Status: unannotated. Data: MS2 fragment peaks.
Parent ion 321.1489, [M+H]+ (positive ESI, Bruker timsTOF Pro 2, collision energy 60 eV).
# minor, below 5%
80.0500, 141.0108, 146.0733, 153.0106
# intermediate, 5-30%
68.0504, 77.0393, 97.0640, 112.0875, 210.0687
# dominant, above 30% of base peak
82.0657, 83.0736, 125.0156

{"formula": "C16H21ClN4O", "groups": "tertiary amine, benzene ring, pyrrolidine, aryl chloride", "smiles": "CCc1nnc(CN2CCC(Oc3ccccc3Cl)C2)n1C"}
